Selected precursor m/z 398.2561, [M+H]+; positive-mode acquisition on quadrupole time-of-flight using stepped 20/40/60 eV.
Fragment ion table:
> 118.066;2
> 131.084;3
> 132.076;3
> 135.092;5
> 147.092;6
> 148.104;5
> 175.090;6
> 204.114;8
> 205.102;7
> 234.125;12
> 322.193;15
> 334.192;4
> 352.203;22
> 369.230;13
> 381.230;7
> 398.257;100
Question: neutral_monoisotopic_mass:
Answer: 397.2478
Question: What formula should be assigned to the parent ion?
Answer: C22H32N5O2+
Question: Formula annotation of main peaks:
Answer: 369.230 C21H29N4O2+, 352.203 C21H26N3O2+, 322.193 C20H24N3O+
Question: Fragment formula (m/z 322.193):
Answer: C20H24N3O+
Question: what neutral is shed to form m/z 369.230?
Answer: CH3N
Question: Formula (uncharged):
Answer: C22H31N5O2
Question: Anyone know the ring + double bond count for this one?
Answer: 10
Question: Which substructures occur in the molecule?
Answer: amide; primary amine; secondary amine; benzene ring; imidazole
Question: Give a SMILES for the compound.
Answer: CCc1ccccc1C(N)CNC(=O)Cn1cnc2c1CCNC21CCOCC1
Question: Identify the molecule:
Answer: N-[2-amino-2-(2-ethylphenyl)ethyl]-2-{1,5,6,7-tetrahydrospiro[imidazo[4,5-c]pyridine-4,4'-oxan]-1-yl}acetamide
